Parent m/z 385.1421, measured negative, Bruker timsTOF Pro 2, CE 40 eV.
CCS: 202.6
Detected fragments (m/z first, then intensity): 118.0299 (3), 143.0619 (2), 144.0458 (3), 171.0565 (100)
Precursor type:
[M-H]-
Write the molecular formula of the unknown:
C21H18N6O2
Composition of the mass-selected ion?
C21H17N6O2-
What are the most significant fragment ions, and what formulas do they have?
171.0565 C10H7N2O-
To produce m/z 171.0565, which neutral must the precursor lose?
C11H10N4O
Give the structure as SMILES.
Cc1nnc(-c2cccc(NC(=O)c3ccc(=O)n(-c4ccccc4)n3)c2)n1C
